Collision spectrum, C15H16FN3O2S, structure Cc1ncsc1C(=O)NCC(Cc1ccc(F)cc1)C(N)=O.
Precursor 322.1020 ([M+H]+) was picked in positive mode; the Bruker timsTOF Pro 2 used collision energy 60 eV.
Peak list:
m/e	70.9949	73.0107	98.0061	99.0134	100.0216	109.0451	112.0219	115.0543	126.0014	127.9967	133.0448	135.0608	155.0284
rel. int.	37	6	38	6	13	16	3	15	100	5	9	7	9
